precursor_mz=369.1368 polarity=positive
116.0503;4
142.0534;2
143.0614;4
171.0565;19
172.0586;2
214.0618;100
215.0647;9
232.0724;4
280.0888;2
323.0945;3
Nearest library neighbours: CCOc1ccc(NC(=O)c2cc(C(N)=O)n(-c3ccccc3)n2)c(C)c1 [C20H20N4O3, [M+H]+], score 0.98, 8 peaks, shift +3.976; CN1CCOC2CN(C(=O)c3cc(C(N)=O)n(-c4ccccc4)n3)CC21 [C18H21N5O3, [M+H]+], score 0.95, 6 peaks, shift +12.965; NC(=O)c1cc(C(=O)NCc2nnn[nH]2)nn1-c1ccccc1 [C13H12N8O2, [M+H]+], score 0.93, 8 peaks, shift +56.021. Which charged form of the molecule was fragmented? [M+H]+. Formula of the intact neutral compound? C19H17FN4O3. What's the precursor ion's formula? C19H18FN4O3+. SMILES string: CCOc1cc(F)ccc1NC(=O)c1cc(C(N)=O)n(-c2ccccc2)n1. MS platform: Bruker timsTOF Pro 2. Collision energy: 40 eV. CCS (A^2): 190.4.
